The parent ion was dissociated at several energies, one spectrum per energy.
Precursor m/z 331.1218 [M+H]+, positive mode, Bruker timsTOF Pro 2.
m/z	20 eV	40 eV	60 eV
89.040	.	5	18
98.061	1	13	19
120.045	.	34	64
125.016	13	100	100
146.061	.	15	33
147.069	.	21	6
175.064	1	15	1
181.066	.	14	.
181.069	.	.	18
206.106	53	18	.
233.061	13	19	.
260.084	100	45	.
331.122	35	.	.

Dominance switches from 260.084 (C15H15ClNO+) to 125.016 (C7H6Cl+) across the collision energy range.
Major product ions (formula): 260.084 C15H15ClNO+; 233.061 C16H9O2+; 206.106 C11H14N2O2+; 181.066 C13H9O+; 146.061 C9H8NO+; 125.016 C7H6Cl+; 120.045 C7H6NO+; 98.061 C5H8NO+. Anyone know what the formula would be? C18H19ClN2O2. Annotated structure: CN1CCC(Nc2ccccc2OCc2cccc(Cl)c2)C1=O. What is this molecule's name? 3-({2-[(3-chlorophenyl)methoxy]phenyl}amino)-1-methylpyrrolidin-2-one.
